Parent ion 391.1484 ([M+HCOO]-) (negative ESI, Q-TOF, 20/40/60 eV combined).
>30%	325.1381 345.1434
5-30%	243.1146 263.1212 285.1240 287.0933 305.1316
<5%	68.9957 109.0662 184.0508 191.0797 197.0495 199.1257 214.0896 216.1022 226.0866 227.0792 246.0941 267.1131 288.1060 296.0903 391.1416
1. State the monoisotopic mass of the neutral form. 346.1504
2. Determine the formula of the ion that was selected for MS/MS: C17H22F3N2O5-
3. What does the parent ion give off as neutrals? CH2O2 (formic acid from the adduct) to 345.1434
4. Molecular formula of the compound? C16H21F3N2O3
5. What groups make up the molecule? amide, piperidine, furan, trifluoromethyl
6. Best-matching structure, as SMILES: CCCc1occc1C(=O)N1CC(NC(C)=O)CCC1C(F)(F)F
